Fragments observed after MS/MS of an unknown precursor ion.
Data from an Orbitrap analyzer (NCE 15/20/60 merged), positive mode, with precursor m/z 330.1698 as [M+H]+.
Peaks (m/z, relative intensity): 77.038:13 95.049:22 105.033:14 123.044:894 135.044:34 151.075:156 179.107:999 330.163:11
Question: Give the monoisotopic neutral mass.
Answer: 329.1627
Question: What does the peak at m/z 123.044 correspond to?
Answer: C7H7O2+
Question: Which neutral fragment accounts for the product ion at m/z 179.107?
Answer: C8H9NO2
Question: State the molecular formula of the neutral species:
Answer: C19H23NO4
Question: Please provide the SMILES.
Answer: CCOc1ccc(CNCc2ccc3c(c2)OCO3)cc1OCC
